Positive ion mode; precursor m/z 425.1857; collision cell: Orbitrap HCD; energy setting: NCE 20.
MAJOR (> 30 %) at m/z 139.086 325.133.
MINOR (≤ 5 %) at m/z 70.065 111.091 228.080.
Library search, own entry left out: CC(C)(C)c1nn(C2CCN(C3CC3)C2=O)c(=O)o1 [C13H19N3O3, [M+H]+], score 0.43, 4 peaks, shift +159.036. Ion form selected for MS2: [M+H]+. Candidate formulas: C19H28N4O5S (+0.9 ppm), C15H27F2N6O4P (-3.6 ppm), C24H31ClF2S (-4.4 ppm); 78 CHNOPSFCl formulas within 5 ppm. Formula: C19H28N4O5S. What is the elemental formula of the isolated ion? C19H29N4O5S+. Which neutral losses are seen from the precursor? C5H8O2 (a Boc group, as isobutene + CO2) to 325.133. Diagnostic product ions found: 70.065 = pyrrolinium (proline/pyrrolidine immonium). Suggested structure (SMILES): CN1c2ccccc2N(CCNC(=O)C2CCCN2C(=O)OC(C)(C)C)S1(=O)=O.
